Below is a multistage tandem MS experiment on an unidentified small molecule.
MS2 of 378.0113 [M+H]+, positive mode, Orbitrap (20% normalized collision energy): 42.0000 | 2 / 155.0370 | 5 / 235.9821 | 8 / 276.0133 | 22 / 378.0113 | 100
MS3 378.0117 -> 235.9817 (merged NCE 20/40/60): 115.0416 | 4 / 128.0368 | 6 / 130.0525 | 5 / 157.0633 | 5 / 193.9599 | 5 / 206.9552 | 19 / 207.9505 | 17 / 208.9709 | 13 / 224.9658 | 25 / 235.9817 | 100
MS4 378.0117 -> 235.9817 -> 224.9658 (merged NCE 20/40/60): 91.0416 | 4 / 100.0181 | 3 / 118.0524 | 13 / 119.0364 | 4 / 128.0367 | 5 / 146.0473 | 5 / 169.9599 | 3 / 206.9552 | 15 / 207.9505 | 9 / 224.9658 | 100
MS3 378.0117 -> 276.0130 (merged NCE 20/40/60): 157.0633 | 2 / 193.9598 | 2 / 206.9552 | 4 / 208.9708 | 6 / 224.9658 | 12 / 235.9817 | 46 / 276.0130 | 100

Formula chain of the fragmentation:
C15H14BrClN5+ -(C6H7ClN2)-> C9H7BrN3+
C15H14BrClN5+ -(C3H3ClN2)-> C12H11BrN3+
FORMULA	C15H13BrClN5
SMILES	Clc1cnn(CC2CN(c3ncc4cc(Br)ccc4n3)C2)c1
